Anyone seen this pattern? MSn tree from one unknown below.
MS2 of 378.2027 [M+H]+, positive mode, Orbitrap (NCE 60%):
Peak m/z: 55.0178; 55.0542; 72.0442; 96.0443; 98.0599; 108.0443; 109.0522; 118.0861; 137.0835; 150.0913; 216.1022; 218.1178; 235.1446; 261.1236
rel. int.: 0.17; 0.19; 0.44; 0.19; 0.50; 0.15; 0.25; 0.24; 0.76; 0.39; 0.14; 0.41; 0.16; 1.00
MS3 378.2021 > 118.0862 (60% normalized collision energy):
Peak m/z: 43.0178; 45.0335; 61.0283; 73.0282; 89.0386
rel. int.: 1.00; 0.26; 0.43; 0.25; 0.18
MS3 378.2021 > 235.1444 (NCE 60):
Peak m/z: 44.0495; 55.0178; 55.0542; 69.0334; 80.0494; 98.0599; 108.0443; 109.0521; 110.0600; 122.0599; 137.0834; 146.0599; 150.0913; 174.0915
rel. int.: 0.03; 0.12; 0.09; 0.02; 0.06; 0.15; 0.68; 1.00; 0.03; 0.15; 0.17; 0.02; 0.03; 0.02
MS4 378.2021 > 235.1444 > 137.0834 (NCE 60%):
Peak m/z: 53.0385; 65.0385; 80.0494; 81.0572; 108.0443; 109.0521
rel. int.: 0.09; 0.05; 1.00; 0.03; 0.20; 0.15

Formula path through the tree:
C19H28N3O5+ -(C14H16N2O3)-> C5H12NO2+
C19H28N3O5+ -(C6H9NO3)-> C13H19N2O2+ -(C5H8NO)-> C8H11NO+
- Formula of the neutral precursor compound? C19H27N3O5
- Any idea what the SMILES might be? C(CC(=O)OCC)NC(=O)NCC1CC(=O)N(c2ccc(OCC)cc2)C1
